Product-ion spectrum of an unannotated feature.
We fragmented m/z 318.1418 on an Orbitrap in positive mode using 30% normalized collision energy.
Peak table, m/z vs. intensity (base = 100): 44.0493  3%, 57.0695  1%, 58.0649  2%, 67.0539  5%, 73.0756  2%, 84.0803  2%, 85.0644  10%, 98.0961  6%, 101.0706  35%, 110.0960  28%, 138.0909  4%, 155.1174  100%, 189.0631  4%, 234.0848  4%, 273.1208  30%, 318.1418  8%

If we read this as [M+H]+, the neutral should be 318.1418 - 1.0073 = 317.1345 Da.
Accurate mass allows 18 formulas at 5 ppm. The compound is C14H18F3N3O2 (-1.9 ppm, 6 rings plus double bonds).
With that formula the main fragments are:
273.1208 C13H16F3N2O+, loss of formamide (or NH3 + CO) (CH3NO)
189.0631 C8H8F3N2+, loss of C6H11NO2
155.1174 C8H15N2O+, loss of C6H4F3NO
138.0909 C8H12NO+, loss of C6H7F3N2O
110.0960 C7H12N+, loss of C7H7F3N2O2
101.0706 C4H9N2O+, loss of C10H10F3NO
98.0961 C6H12N+, loss of C8H7F3N2O2
85.0644 C5H9O+, loss of C9H10F3N3O
67.0539 C5H7+, loss of C9H12F3N3O2
Suggested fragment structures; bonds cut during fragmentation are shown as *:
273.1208 *CN1CCCC(COc2ncccc2C(F)(F)F)C1
155.1174 *CC1CCCN(CC(N)=O)C1
138.0909 *CC1CCCN(CC(*)=O)C1
110.0960 *CC1CCCN(C*)C1
ID: NC(=O)CN1CCCC(COc2ncccc2C(F)(F)F)C1  FORMULA: C14H18F3N3O2
